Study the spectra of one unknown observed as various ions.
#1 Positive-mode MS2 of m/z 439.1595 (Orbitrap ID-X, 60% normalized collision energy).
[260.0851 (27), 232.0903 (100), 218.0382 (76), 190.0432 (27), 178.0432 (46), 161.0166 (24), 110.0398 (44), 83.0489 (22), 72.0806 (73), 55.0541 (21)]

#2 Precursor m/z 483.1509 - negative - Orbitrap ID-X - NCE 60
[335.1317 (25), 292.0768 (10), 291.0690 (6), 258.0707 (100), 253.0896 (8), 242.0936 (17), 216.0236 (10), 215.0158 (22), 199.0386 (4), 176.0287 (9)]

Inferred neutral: 438.1522 from 439.1595 as [M+H]+, 438.1527 from 483.1509 as [M+HCOO]-
- MolecularFormula: C23H23FN4O2S
- Assign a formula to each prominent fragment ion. from the [M+HCOO]- precursor, 258.0707 C13H12N3OS-, 216.0236 C10H6N3OS-, 176.0287 C8H6N3S-
- Give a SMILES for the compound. c12ccccc1N=C(SC(CC)C(=O)Nc1ccc(F)cc1)N1C(=O)C(C(C)C)N=C21
